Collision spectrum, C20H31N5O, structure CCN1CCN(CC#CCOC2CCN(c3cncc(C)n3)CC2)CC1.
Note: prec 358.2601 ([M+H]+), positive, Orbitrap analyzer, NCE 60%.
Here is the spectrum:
58.065:145 C3H8N+ / 70.065:321 C4H8N+ / 72.080:360 C4H10N+ / 84.080:393 C5H10N+
122.071:999 C6H8N3+ / 127.123:196 C7H15N2+ / 148.087:285 C8H10N3+ / 176.118:222 C10H14N3+
